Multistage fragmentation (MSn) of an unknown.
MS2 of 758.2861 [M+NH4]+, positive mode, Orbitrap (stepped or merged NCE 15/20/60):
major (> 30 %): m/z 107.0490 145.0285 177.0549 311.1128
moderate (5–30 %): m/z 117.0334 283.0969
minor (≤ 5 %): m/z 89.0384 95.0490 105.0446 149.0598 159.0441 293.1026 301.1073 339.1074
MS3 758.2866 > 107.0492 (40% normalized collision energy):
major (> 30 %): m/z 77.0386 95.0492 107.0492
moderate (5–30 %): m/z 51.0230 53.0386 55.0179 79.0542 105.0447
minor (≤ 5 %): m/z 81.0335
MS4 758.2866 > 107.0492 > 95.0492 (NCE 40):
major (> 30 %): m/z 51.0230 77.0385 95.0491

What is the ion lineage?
C34H48NO18+ -(C27H41NO17)-> C7H7O+ -(C)-> C6H7O+
Q: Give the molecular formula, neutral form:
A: C34H44O18
Q: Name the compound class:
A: Organooxygen compounds / Carbohydrates and carbohydrate conjugates
Q: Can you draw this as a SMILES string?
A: C1(OC(C(=O)OCc2ccc(OC3OC(CO)C(O)C(O)C3O)cc2)C(C)(C)OC(=O)C=Cc2ccc(O)c(OC)c2)OC(CO)C(O)C(O)C1O
